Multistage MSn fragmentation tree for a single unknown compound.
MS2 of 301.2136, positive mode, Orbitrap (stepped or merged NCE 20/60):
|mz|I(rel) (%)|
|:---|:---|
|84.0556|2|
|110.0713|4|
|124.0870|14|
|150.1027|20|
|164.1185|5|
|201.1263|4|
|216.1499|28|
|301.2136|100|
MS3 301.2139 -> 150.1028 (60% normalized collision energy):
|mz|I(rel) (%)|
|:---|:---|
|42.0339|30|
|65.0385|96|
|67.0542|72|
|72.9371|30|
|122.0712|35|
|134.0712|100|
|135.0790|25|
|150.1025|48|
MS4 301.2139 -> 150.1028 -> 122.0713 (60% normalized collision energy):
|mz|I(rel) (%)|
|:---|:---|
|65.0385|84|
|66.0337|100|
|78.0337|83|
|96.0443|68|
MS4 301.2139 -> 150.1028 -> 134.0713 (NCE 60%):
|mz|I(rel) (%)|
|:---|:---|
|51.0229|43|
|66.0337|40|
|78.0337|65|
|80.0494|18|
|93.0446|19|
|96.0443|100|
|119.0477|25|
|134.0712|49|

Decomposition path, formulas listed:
C16H25N6+ -(C8H13N3)-> C8H12N3+ -(C2H4)-> C6H8N3+
C16H25N6+ -(C8H13N3)-> C8H12N3+ -(CH4)-> C7H8N3+
{"adduct": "[M+H]+", "formula": "C16H24N6", "smiles": "Cn1cnnc1C1CCN(c2nccc(C(C)(C)C)n2)CC1"}
